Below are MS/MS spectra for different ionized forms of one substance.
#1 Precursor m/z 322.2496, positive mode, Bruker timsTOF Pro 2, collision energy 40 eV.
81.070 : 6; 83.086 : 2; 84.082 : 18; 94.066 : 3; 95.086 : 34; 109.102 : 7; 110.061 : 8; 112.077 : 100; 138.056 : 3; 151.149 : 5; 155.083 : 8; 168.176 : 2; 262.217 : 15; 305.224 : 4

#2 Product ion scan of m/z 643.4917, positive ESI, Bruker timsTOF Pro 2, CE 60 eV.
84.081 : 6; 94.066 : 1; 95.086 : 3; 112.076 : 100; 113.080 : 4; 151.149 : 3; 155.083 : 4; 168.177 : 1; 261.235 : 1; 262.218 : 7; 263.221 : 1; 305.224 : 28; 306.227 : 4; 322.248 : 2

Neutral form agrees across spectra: 321.2423 from 322.2496 as [M+H]+; 321.2422 from 643.4917 as [2M+H]+.
formula	C18H31N3O2
fragments	from the [2M+H]+ precursor, 305.224 C18H29N2O2+; 262.218 C17H28NO+; 155.083 C7H11N2O2+; 112.076 C6H10NO+; 84.081 C5H10N+
smiles	NC(=O)N1CCC(C(=O)NC2CCC3(CCCCC3)CC2)CC1
